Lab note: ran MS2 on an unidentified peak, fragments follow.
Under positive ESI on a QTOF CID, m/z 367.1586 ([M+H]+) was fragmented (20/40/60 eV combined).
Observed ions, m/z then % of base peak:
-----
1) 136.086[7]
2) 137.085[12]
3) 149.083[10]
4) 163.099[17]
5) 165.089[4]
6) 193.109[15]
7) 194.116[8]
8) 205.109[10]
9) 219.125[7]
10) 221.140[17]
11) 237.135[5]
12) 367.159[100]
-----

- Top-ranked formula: C17H20F2N4O3
- So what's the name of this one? 1-(3,4-difluorophenoxy)-3-{[6-(morpholin-4-yl)pyrimidin-4-yl]amino}propan-2-ol
- Deduced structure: OC(CNc1cc(N2CCOCC2)ncn1)COc1ccc(F)c(F)c1
